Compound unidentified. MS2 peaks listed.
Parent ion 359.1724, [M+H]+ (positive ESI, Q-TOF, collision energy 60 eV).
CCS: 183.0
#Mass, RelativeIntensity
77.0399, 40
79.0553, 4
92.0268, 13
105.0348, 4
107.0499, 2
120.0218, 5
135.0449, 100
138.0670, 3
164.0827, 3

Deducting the [M+H]+ adduct from the precursor gives 359.1724 - 1.0073 = 358.1651 Da.
65 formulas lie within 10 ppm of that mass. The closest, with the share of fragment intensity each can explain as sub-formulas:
C15H23FN4O5 -0.3 ppm, 100%
C11H22N10O2S +0.9 ppm, 100%
C16H27N2O5P -1.8 ppm, 100%
C18H22N4O4 +2.8 ppm, 100%
C18H30O3S2 +4.2 ppm, 100%
Tie-break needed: C18H22N4O4 = C18H30O3S2 on fragment coverage. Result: C18H22N4O4 (+2.8 ppm, RDBE 10).
Peak-by-peak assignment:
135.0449 C8H7O2+, loss of C10H16N4O2; methylenedioxybenzyl or methoxybenzoyl
105.0348 C7H5O+, loss of C11H18N4O3; benzoyl
79.0553 C6H7+, loss of C12H16N4O4
77.0399 C6H5+, loss of C12H18N4O4; phenyl
Substructures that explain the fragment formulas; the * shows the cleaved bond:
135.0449 *C(=O)c1ccccc1OC
105.0348 *c1ccccc1OC
79.0553 *c1ccccc1*
77.0399 *c1ccccc1*
The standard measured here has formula C18H22N4O4 and structure COc1ccccc1C(=O)N1CCOC(CNc2nccn(C)c2=O)C1.
